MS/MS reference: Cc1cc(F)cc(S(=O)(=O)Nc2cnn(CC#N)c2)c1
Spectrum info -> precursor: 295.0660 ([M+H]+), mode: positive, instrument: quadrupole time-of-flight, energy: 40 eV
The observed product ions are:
67.0285 (13)[C3H3N2+] 68.0373 (12)[C3H4N2+] 82.0402 (21)[C3H4N3+] 83.0301 (13) 95.0488 (5) 109.0456 (100)[C7H6F+] 121.0525 (9) 157.0123 (11)[C7H6FOS+]
Collision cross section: 173.1
